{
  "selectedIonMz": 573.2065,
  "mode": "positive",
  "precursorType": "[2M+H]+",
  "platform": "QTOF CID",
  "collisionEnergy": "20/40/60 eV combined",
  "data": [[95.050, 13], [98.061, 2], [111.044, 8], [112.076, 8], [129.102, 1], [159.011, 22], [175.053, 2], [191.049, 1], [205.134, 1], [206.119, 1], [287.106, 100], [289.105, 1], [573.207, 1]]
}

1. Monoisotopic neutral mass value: 286.0987
2. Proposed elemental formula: C12H18N2O4S
3. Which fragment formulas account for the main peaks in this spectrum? 287.106 C12H19N2O4S+; 159.011 C6H7O3S+; 112.076 C6H10NO+; 95.050 C6H7O+
4. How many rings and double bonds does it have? 5
5. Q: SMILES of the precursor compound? Cc1cc(S(=O)(=O)NCC2(C)CCC(=O)N2)c(C)o1
